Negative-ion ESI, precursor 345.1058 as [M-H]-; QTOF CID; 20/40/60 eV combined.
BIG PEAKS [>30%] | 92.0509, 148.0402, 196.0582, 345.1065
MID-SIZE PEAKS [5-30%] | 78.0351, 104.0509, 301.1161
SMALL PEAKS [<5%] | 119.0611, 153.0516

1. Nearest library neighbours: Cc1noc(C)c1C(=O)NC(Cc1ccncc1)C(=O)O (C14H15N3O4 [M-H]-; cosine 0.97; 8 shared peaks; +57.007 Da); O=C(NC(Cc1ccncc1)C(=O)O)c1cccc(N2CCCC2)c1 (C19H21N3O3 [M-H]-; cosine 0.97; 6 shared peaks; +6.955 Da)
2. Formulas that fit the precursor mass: C12H24ClFN2O4S (+0.4 ppm), C18H16F2N2O3 (+0.5 ppm), C18H19FN2O2S (-5.9 ppm), C11H21F2N2O6P (+7.4 ppm), C16H15F5N2O (+7.6 ppm); 89 CHNOPSFCl formulas within 10 ppm
3. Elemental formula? C18H16F2N2O3
4. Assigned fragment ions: 301.1161 C17H15F2N2O-; 196.0582 C10H8F2NO-; 148.0402 C8H6NO2-; 119.0611 C7H7N2-; 104.0509 C7H6N-; 92.0509 C6H6N-; 78.0351 C5H4N-
5. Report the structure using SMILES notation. O=C(O)C(Cc1ccncc1)NC(=O)C1CC1c1ccc(F)c(F)c1
